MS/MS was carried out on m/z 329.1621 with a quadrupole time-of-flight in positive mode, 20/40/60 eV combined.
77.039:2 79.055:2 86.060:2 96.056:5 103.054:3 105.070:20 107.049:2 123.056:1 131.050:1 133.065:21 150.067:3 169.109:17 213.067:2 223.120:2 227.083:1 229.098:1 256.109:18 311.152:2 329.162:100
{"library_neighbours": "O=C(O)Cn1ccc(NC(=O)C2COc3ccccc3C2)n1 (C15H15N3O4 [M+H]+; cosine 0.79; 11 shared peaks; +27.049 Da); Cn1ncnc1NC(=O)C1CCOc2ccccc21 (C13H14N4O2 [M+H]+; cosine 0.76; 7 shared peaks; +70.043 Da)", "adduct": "[M+H]+", "formula": "C17H20N4O3", "diagnostic_ions": "77.039 = phenyl", "smiles": "CN(C)C(=O)Cn1cc(NC(=O)C2COc3ccccc3C2)cn1"}
